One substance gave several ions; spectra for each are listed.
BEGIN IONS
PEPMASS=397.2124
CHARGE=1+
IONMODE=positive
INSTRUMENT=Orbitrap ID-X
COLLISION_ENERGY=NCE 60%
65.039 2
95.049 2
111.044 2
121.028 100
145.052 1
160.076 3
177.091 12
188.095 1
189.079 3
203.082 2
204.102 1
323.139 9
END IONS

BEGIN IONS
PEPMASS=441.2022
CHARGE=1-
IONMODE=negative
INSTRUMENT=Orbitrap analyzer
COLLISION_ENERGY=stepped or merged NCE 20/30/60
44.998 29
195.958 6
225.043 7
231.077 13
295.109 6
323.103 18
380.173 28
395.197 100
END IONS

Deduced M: 396.2051 from 397.2124 as [M+H]+, 396.2040 from 441.2022 as [M+HCOO]-.
Q: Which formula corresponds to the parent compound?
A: C23H28N2O4
Q: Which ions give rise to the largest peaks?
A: from the [M+HCOO]- precursor, 395.197 C23H27N2O4-; 380.173 C22H24N2O4-; 323.103 C18H15N2O4-; 295.109 C17H15N2O3-; 231.077 C12H11N2O3-
Q: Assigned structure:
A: CCCCOc1ccc(C(=O)Nc2ccc(OC)c(N3CCCCC3=O)c2)cc1
